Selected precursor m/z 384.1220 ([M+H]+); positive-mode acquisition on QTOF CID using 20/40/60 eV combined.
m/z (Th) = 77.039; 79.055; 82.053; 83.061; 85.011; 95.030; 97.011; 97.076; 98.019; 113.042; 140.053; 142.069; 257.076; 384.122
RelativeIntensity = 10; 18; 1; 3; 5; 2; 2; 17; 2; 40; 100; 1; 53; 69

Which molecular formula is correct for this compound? C17H22FN3O2S2
Any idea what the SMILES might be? CC(C)c1cnc(CN2CCN(S(=O)(=O)c3ccc(F)cc3)CC2)s1
Structure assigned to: 1-(4-fluorobenzenesulfonyl)-4-{[5-(propan-2-yl)-1,3-thiazol-2-yl]methyl}piperazine
